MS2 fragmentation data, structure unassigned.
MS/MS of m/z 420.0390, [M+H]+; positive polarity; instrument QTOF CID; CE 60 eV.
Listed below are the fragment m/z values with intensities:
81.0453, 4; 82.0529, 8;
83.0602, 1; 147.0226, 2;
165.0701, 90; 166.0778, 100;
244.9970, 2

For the [M+H]+ case the neutral comes to 420.0390 - 1.0073 = 419.0317 Da.
Allowing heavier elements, C18H18BrN3O2S fits at +3.4 ppm (RDBE 11).
Sub-formulas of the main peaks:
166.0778 C13H10+, loss of C5H9BrN3O2S
165.0701 C13H9+, loss of C5H10BrN3O2S
82.0529 C4H6N2+, loss of C14H13BrNO2S
81.0453 C4H5N2+, loss of C14H14BrNO2S
Interpreted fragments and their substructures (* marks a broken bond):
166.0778 *c1ccccc1C(*)c1ccccc1
165.0701 *c1ccccc1C(*)c1ccccc1
82.0529 *c1ccnn1C
81.0453 *c1ccnn1C
Taken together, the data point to CN(C(c1ccccc1)c1ccccc1Br)S(=O)(=O)c1ccnn1C (C18H18BrN3O2S).
Configuration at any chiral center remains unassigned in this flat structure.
